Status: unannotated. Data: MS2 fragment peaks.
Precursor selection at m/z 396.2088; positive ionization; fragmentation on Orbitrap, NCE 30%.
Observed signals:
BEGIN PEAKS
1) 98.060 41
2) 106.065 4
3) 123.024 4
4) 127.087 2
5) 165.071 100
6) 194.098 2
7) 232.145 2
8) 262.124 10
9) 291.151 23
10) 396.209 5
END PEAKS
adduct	[M+H]+
formula	C23H26FN3O2
class	Organic oxygen compounds > Organooxygen compounds > Carbonyl compounds
groups	lactam; ketone; tertiary amine; aniline nitrogen; benzene ring; piperidine; aryl fluoride
smiles	O=C(CCCN1CCC2(CC1)C(=O)NCN2c1ccccc1)c1ccc(F)cc1
name	spiperone
